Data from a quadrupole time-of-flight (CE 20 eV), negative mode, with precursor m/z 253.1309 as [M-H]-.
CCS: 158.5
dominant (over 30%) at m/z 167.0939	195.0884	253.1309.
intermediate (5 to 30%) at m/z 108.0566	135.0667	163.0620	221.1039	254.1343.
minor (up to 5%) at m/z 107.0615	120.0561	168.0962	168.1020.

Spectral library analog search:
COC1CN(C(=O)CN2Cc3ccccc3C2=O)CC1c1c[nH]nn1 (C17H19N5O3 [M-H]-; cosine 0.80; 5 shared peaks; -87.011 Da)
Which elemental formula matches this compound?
C11H18N4O3
Label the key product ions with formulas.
221.1039 C10H13N4O2-, 195.0884 C8H11N4O2-, 167.0939 C7H11N4O-, 163.0620 C7H7N4O-, 135.0667 C6H7N4-, 108.0566 C5H6N3-
What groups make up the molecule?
amide, alcohol, methoxy, pyrrolidine
Candidate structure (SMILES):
COC1CN(C(=O)C(C)(C)O)CC1c1c[nH]nn1
